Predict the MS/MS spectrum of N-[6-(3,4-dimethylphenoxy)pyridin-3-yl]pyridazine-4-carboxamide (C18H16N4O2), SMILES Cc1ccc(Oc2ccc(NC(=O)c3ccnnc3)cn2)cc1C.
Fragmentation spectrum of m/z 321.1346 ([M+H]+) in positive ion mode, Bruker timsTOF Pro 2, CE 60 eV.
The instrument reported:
(77.039,100%)  (79.054,62%)  (103.055,37%)  (105.070,33%)  (91.055,22%)  (117.045,17%)
(198.078,12%)  (80.037,11%)  (213.103,11%)  (144.056,9%)  (144.082,8%)
Ion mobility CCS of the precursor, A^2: 187.6
